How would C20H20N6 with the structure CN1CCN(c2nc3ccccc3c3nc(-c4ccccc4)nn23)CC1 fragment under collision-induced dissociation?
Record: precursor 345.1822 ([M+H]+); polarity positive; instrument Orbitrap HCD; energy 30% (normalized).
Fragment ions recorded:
>30%: [288.125 [C17H14N5+] 237.112 84.080 [C5H10N+]]
5-30%: [345.181 [C20H21N6+] 302.140 [C18H16N5+] 209.081 [C12H9N4+]]
<5%: [91.054 85.076 [C4H9N2+]]
